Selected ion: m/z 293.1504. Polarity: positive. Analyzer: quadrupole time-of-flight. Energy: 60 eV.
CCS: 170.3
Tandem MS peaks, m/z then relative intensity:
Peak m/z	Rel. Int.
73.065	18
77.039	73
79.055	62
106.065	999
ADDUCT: [M+H]+
NEUTRAL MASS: 292.1423
PRECURSOR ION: C15H21N2O4+
FRAGMENTS: 106.065 C7H8N+; 79.055 C6H7+; 77.039 C6H5+
DIAGNOSTIC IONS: 77.039 = phenyl
FORMULA: C15H20N2O4
RDBE: 7
GROUPS: ester; amide; methoxy; benzene ring
SMILES: COC(=O)C(C)(C)NC(=O)Cc1ccc(NC(C)=O)cc1
NAME: methyl 2-[2-(4-acetamidophenyl)acetamido]-2-methylpropanoate
